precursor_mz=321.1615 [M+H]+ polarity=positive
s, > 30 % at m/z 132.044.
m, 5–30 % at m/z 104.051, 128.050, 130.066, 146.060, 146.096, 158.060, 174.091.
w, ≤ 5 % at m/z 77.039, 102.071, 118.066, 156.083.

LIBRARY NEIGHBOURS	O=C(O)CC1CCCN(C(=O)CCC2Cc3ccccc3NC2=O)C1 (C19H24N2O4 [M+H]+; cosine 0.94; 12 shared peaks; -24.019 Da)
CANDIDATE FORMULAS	C10H21FN8OS (-0.3 ppm), C17H21FN2O3 (+1.9 ppm), C14H26Cl2N4 (+2.4 ppm), C12H19F3N6O (-9.4 ppm); 33 CHNOPSFCl formulas within 10 ppm
FORMULA	C17H21FN2O3
SMILES	c12ccccc1CC(CCC(=O)N1CC(F)CC1CO)C(=O)N2
INSTRUMENT	Bruker timsTOF Pro 2
COLLISION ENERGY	60 eV
CCS	172.0
